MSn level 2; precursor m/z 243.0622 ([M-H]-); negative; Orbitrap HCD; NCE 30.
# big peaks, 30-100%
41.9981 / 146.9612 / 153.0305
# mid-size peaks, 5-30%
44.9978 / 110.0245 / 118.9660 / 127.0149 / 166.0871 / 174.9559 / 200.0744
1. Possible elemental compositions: C9H12N2O6 (-0.2 ppm), C5H8F4N6O (-0.4 ppm), C7H14F2N2O3S (+0.6 ppm), C18H9F (+2.7 ppm), C11H17O2PS (+3.2 ppm); 14 CHNOPSFCl formulas within 5 ppm
2. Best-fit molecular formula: C9H12N2O6
3. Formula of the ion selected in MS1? C9H11N2O6-
